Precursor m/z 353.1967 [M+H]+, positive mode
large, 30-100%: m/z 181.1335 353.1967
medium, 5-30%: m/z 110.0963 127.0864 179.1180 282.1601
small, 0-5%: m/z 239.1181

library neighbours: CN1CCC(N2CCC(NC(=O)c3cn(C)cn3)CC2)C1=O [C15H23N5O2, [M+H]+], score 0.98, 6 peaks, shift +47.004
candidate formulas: C20H32OS2 (-0.1 ppm), C12H25F5N4O2 (-1.0 ppm), C20H24N4O2 (-1.4 ppm), C13H21FN10O (+3.0 ppm), C13H24N10S (-3.4 ppm); 21 CHNOPSFCl formulas within 5 ppm
formula: C20H24N4O2
smiles: CN1CCC(N2CCC(NC(=O)c3nccc4ccccc34)CC2)C1=O
instrument: Orbitrap ID-X
collision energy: 20% (normalized)
